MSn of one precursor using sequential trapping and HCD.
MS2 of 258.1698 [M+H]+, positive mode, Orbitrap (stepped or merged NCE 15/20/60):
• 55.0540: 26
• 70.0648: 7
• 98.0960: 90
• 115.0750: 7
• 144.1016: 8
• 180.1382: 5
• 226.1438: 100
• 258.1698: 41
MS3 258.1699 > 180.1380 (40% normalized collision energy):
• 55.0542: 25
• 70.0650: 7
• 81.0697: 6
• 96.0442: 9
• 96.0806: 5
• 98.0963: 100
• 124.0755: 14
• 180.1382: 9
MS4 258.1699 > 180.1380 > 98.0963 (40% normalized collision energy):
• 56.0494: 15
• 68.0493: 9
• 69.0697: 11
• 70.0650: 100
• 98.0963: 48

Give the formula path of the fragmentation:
C13H24NO4+ -(C2H6O3)-> C11H18NO+ -(C5H6O)-> C6H12N+
Deduce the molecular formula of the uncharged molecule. C13H23NO4. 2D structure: COC(C)CCC(=O)N1CCCC(C)(C(=O)O)C1.
